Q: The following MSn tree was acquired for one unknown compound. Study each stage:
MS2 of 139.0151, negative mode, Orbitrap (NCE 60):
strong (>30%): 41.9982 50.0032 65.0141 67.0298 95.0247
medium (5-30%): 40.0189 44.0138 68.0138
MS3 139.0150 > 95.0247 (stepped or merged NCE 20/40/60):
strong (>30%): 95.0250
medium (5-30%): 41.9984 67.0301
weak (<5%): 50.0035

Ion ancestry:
C5H3N2O3- -(CO2)-> C4H3N2O-
Adduct: [M-H]-
Formula: C5H4N2O3
Class: Diazines / Pyrazines
Smiles: O=C(O)c1c[nH]c(=O)cn1
Name: 5-hydroxypyrazine-2-carboxylic acid
